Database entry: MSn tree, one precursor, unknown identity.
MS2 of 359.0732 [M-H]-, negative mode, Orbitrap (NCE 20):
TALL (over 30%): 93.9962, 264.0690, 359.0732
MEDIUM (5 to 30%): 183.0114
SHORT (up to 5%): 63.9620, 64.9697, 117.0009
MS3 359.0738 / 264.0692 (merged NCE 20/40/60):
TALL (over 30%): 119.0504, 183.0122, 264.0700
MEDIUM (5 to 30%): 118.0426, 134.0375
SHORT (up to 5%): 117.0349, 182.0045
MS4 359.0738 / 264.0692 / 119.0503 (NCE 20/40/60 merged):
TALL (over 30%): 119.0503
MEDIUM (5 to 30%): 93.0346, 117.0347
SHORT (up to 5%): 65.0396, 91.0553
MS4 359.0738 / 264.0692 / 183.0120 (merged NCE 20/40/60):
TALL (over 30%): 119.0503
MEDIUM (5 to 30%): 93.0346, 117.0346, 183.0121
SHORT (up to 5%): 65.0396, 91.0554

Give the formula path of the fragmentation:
C14H19N2O5S2-, minus CH5NO2S gives C13H14NO3S-, minus C5H7NO2S gives C8H7O-
C14H19N2O5S2-, minus CH5NO2S gives C13H14NO3S-, minus C5H7N gives C8H7O3S-
formula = C14H20N2O5S2
smiles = CNS(=O)(=O)C1CCN(S(=O)(=O)c2cccc3c2OCC3)CC1
